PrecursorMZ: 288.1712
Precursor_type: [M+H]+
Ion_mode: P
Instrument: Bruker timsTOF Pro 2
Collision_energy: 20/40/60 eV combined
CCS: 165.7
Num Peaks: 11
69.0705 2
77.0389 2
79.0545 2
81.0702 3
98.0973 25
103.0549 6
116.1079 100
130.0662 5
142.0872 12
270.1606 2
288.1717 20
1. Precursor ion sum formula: C16H22N3O2+
2. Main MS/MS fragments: 142.0872 C7H12NO2+, 116.1079 C6H14NO+, 98.0973 C6H12N+
3. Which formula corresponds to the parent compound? C16H21N3O2
4. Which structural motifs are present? alcohol; nitrile; urea; benzene ring; piperidine
5. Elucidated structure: N#Cc1cccc(CCNC(=O)N2CCC(CO)CC2)c1
6. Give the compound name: N-[2-(3-cyanophenyl)ethyl]-4-(hydroxymethyl)piperidine-1-carboxamide
